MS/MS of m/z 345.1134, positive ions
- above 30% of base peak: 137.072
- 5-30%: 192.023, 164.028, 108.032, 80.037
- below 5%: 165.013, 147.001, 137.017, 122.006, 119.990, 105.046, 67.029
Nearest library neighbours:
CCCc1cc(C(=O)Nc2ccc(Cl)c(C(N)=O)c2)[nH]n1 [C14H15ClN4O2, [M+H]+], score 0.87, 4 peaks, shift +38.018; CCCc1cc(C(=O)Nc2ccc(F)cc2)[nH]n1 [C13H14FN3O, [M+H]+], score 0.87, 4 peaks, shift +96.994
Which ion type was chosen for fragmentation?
[M+H]+
Proposed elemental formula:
C15H16N6O2S
Which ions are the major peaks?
164.028 C7H6N3S+, 137.072 C7H9N2O+, 80.037 C4H4N2+
Degrees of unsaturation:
11
Q: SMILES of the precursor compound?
CCCc1cc(C(=O)Nc2nc(-c3c[nH]c(C(N)=O)c3)cs2)[nH]n1
Instrument:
Bruker timsTOF Pro 2
Which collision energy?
60 eV
Collision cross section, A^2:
188.7
